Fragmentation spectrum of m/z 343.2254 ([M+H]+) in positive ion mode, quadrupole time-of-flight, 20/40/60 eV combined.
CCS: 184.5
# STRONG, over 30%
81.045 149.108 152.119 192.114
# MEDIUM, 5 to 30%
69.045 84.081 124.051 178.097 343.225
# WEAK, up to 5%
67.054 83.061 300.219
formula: C18H26N6O
fragments: 192.114 C10H14N3O+; 178.097 C9H12N3O+; 152.119 C8H14N3+; 149.108 C9H13N2+; 124.051 C5H6N3O+; 84.081 C5H10N+; 81.045 C4H5N2+; 69.045 C3H5N2+
smiles: O=C(NCc1ccn(C2CCCC2)n1)N1CCC(n2cccn2)CC1
